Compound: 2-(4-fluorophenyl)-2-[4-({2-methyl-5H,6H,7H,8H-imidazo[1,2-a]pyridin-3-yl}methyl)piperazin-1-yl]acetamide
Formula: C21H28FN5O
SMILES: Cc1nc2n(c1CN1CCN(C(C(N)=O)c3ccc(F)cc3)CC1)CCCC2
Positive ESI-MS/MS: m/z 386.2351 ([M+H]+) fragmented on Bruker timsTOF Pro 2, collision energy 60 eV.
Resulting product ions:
**w, 0-5%** 83.0617,97.0779,122.0844,135.0923,163.1237
**m, 5-30%** 95.0614,96.0691,98.0850,109.0769,121.0770,124.0565,162.1035,178.1346
**s, 30-100%** 137.1080,149.1081,150.1156
